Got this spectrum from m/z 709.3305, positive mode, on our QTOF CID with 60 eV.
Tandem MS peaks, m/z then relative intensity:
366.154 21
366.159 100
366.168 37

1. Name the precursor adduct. [2M+Na]+
2. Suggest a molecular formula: C19H25N3OS
